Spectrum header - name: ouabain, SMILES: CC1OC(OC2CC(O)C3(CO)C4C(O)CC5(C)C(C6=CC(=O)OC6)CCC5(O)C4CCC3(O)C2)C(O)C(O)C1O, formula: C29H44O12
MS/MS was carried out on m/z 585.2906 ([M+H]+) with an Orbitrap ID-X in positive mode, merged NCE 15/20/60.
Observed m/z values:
71.049 (41), 83.049 (18), 85.028 (36), 91.054 (20), 105.070 (19), 117.070 (26), 129.055 (42), 129.070 (49), 131.085 (37), 141.070 (38), 143.085 (47), 145.101 (26), 157.101 (100), 159.080 (19), 337.181 (32), 355.191 (30), 367.191 (24), 373.202 (25), 385.203 (30), 403.213 (30)
